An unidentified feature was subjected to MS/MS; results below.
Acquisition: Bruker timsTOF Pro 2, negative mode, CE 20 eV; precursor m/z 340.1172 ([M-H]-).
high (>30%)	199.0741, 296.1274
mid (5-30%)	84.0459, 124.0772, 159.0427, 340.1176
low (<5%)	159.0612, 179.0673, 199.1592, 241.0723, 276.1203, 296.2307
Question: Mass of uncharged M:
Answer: 341.1239
Question: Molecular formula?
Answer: C17H18F3NO3
Question: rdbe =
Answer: 8
Question: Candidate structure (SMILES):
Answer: O=C(O)C1(C(=O)N2CCCC(c3cccc(C(F)(F)F)c3)C2)CC1
